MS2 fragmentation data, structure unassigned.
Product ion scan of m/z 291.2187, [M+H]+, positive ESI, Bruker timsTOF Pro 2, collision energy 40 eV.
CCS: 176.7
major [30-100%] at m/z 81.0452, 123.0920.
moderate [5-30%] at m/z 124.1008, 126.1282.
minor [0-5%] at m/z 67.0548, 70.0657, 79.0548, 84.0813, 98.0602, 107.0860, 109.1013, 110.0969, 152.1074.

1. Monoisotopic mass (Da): 290.2107
2. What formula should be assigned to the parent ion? C16H27N4O+
3. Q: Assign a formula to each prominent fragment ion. 126.1282 C8H16N+, 124.1008 C7H12N2+, 123.0920 C7H11N2+, 81.0452 C4H5N2+, 67.0548 C5H7+
4. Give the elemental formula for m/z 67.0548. C5H7+
5. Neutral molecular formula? C16H26N4O
6. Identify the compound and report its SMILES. CC(C)n1ccc(CNC(=O)N2CCC(CC3CC3)C2)n1
